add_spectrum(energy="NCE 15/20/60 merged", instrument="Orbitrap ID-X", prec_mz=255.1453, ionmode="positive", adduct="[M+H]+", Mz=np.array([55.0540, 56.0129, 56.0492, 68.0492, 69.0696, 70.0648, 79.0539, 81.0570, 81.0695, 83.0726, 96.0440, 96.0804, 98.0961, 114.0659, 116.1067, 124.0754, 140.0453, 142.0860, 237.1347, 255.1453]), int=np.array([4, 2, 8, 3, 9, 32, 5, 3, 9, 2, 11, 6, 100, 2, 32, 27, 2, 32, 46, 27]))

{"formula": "C11H18N4O3", "smiles": "Cc1nc(CNC(=O)N2CCCC(C)(O)C2)no1"}
